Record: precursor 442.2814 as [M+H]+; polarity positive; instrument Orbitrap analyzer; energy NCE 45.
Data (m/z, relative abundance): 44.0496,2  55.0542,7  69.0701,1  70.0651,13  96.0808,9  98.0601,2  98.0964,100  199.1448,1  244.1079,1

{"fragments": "98.0964 C6H12N+; 96.0808 C6H10N+; 70.0651 C4H8N+; 55.0542 C4H7+", "formula": "C24H35N5O3", "rdbe": "10", "groups": "amide; tertiary amine; benzene ring; piperidine; morpholine; pyrimidine", "smiles": "C1CN(Cc2nc3ccccc3c(=O)[nH]2)CC(C(=O)N(CC(C)C)C2CCN(C)CC2)O1"}
